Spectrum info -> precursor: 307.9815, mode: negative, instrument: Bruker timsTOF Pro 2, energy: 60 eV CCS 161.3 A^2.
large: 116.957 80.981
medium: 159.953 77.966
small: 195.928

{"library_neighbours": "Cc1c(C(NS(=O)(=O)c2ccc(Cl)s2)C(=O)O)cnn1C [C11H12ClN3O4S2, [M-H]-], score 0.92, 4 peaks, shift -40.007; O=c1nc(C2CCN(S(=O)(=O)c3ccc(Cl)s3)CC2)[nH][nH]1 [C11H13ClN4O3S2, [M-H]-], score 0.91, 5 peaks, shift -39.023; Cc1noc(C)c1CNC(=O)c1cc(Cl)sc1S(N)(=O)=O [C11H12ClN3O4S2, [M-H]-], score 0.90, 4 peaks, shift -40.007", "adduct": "[M-H]-", "candidate_formulas": "C11H5ClFN5OS (+0.1 ppm), C10H12ClNO4S2 (-2.8 ppm), C13H6Cl2FN3O (+5.1 ppm), C7H7ClF3NO7 (+8.0 ppm); 64 CHNOPSFCl formulas within 10 ppm", "formula": "C10H12ClNO4S2", "precursor_ion": "C10H11ClNO4S2-", "smiles": "O=C(O)C1(NS(=O)(=O)c2ccc(Cl)s2)CCCC1", "name": "1-(5-chlorothiophene-2-sulfonamido)cyclopentane-1-carboxylic acid"}
